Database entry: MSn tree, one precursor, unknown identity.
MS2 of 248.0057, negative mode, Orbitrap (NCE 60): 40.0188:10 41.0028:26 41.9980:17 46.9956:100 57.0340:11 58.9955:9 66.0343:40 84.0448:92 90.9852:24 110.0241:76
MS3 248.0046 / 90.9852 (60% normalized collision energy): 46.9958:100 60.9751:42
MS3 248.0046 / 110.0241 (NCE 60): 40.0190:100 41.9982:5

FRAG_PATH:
C8H10NO4S2-, minus C6H7NO2S gives C2H3O2S-
C8H10NO4S2-, minus C3H6O2S2 gives C5H4NO2-
- Which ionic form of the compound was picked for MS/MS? [M-H]-
- Formula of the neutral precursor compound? C8H11NO4S2
- Predicted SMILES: O=C(O)CSCC(=O)NC1CCSC1=O
- What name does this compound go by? Erdosteine
